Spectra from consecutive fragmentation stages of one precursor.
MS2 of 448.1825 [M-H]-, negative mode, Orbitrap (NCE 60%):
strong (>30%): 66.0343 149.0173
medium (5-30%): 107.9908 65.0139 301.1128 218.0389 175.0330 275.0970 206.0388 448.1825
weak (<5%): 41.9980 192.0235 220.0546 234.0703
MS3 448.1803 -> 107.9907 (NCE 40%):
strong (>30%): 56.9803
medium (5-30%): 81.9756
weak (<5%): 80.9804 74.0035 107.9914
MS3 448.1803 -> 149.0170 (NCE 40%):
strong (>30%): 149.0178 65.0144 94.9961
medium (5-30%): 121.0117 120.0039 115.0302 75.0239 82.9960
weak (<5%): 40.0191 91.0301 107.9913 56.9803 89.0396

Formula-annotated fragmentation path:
C24H26N5O2S- -(C17H21N3O2)-> C7H5N2S-
- Top-ranked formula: C24H27N5O2S
- Substance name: 1-BENZYL-3-{4-[3-(THIOPHEN-2-YL)-1H-PYRAZOLE-5-CARBONYL]-1,4-DIAZEPAN-1-YL}PYRROLIDIN-2-ONE
- Deduced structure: O=C(c1cc(-c2cccs2)[nH]n1)N1CCCN(C2CCN(Cc3ccccc3)C2=O)CC1
